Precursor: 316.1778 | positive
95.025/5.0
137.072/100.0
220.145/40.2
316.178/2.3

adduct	[M+H]+
formula	C16H21N5O2
rdbe	9
smiles	CC(C)n1cc(C(=O)N2CCC(Oc3cnccn3)CC2)cn1
instrument	Bruker timsTOF Pro 2
collision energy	20 eV
ccs	273.2
